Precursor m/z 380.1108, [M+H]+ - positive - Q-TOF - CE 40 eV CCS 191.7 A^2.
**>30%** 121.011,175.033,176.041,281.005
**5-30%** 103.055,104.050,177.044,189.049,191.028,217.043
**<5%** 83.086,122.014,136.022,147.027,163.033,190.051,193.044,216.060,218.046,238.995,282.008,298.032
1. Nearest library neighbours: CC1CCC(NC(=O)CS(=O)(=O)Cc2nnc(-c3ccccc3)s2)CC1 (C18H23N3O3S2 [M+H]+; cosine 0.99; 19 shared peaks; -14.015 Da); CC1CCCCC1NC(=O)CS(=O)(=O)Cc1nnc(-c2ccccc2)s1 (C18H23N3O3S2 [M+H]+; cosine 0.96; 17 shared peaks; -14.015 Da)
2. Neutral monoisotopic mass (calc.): 379.1024
3. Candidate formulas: C17H21N3O3S2 (+2.9 ppm), C14H17ClF3N5O2 (+3.3 ppm), C9H18Cl2F3N9 (+5.5 ppm), C17H15F6NO2 (+7.5 ppm), C17H24ClF2NS2 (+7.5 ppm); 130 CHNOPSFCl formulas within 10 ppm
4. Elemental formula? C17H21N3O3S2
5. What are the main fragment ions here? 281.005 C11H9N2O3S2+; 176.041 C9H8N2S+; 175.033 C9H7N2S+
6. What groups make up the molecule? amide; sulfone; benzene ring
7. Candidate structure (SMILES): O=C(CS(=O)(=O)Cc1nnc(-c2ccccc2)s1)NC1CCCCC1
